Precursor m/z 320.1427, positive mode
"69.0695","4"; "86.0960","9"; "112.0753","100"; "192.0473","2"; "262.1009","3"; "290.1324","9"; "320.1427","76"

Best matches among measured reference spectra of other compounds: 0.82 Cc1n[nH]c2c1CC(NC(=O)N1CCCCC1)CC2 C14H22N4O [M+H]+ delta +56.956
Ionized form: [M+H]+
Monoisotopic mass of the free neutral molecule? 319.1354
Which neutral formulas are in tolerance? C16H21N3O2S (-0.1 ppm), C15H23ClFNO3 (+1.2 ppm), C14H23FNO4P (+1.7 ppm), C13H25ClF3NS (+1.9 ppm); 22 CHNOPSFCl formulas within 5 ppm
Formula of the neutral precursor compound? C16H21N3O2S
Observed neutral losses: CH2O (formaldehyde) to 290.1324
Which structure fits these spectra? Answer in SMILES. CC1(C)Cc2c(sc(NC(=O)N3CCCCC3)c2C#N)CO1
MS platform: Orbitrap ID-X
Energy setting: 20% (normalized)
